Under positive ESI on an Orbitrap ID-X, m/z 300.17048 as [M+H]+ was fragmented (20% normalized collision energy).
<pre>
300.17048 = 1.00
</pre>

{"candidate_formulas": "C17H21N3O2 (-0.6 ppm), C9H25N5O4S (+1.6 ppm), C11H27Cl2N5 (-3.8 ppm); 12 CHNOPSFCl formulas within 5 ppm", "formula": "C17H21N3O2"}
